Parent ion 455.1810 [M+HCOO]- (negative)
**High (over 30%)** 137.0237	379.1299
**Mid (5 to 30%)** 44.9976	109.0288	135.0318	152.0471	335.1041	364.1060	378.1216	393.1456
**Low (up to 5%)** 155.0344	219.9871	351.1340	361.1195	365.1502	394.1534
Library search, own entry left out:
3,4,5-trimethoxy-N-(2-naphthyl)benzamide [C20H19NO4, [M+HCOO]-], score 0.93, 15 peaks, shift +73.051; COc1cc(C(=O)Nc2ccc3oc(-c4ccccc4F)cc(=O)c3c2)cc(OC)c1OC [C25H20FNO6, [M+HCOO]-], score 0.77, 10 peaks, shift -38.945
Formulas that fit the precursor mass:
C14H25F3N8OS (+0.9 ppm), C23H26N2O5 (-3.4 ppm), C20H36Cl2O2S (+3.6 ppm), C19H36ClO3PS (+4.1 ppm); 61 CHNOPSFCl formulas within 5 ppm
Neutral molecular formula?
C23H26N2O5
Main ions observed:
393.1456 C22H21N2O5-, 379.1299 C21H19N2O5-, 378.1216 C21H18N2O5-, 364.1060 C20H16N2O5-, 152.0471 C8H8O3-
MS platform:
Orbitrap ID-X
CE:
60% (normalized)
